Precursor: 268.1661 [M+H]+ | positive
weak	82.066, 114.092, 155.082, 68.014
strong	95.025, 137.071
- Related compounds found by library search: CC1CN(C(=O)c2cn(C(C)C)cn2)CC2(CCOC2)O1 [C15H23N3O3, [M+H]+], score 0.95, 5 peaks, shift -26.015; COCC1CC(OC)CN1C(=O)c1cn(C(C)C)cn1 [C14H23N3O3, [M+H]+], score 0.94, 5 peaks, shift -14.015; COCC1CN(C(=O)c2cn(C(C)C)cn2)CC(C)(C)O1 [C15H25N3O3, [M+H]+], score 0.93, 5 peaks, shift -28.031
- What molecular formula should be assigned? C13H21N3O3
- Structure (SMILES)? COC1CC(CO)N(C(=O)c2cn(C(C)C)cn2)C1
- Which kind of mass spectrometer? Bruker timsTOF Pro 2
- CE: 40 eV
- CCS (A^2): 163.4
